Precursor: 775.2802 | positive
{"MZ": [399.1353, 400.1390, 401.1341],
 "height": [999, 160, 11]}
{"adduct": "[2M+Na]+", "formula": "C19H24N2O4S", "instrument": "Bruker timsTOF Pro 2", "collision_energy": "40 eV", "ccs": "258.7"}
